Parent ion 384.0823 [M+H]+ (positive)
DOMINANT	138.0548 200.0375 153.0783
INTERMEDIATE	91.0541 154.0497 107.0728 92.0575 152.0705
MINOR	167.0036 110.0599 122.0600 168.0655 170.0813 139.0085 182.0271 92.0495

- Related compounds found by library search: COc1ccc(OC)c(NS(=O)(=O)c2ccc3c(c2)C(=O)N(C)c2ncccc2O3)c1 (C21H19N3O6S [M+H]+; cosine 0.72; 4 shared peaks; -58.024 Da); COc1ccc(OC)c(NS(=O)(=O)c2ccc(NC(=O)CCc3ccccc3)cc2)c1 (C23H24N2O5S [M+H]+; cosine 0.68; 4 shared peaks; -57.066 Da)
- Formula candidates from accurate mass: C16H15F2N3O4S (-0.3 ppm), C17H8F3N7O (+2.0 ppm), C12H18ClF4NO6 (-2.2 ppm); 85 CHNOPSFCl formulas within 5 ppm
- Proposed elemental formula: C16H15F2N3O4S
- Structure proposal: COc1ccnc(C[S+]([O-])c2nc3ccc(OC(F)F)cc3[nH]2)c1OC
- Compound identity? pantoprazole
- Which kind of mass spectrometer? Orbitrap ID-X
- Collision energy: stepped or merged NCE 15/20/60
